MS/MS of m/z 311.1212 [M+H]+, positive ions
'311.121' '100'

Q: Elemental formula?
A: C18H18N2OS
Q: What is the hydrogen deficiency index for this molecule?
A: 11
Q: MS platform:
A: Orbitrap ID-X
Q: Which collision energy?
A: NCE 20
